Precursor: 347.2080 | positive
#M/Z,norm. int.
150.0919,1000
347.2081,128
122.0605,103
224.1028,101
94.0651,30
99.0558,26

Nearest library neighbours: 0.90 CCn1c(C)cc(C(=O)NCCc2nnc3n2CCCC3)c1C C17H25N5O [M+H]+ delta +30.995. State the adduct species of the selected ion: [M+H]+. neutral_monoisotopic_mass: 346.2005. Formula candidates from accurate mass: C18H26N4O3 (+0.7 ppm), C18H29ClF2N2 (+5.7 ppm), C14H30N6S2 (+9.8 ppm); 28 CHNOPSFCl formulas within 10 ppm. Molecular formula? C18H26N4O3. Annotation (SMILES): CCn1c(C)cc(C(=O)N(C)C2COCC2Oc2cnn(C)c2)c1C. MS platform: Bruker timsTOF Pro 2. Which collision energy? 20/40/60 eV combined. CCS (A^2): 183.0.
